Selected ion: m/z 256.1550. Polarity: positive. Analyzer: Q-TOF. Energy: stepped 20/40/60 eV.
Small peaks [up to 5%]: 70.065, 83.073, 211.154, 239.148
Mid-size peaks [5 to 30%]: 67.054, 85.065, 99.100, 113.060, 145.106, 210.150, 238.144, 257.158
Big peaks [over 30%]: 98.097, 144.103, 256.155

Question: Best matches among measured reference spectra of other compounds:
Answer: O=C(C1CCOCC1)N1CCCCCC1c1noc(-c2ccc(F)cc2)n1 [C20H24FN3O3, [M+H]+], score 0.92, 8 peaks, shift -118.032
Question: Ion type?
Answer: [M+H]+
Question: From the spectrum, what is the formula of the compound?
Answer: C13H21NO4
Question: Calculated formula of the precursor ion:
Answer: C13H22NO4+
Question: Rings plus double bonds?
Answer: 4
Question: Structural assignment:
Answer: CC1CCCN(C(=O)C2CCCOC2)C1C(=O)O
Question: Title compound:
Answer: 3-methyl-1-(oxane-3-carbonyl)piperidine-2-carboxylic acid
